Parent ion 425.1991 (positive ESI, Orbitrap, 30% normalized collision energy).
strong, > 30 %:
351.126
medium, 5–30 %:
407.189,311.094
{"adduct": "[M+H]+", "neutral_mass": "424.1918", "formula": "C25H29ClN2O2", "fragments": "407.189 C25H28ClN2O+; 351.126 C21H20ClN2O+; 311.094 C18H16ClN2O+", "smiles": "COc1ccccc1-n1nc(C2CC(C)(C)OC(C)(C)C2)cc1-c1ccc(Cl)cc1", "name": "Cav 2.2 blocker 1"}
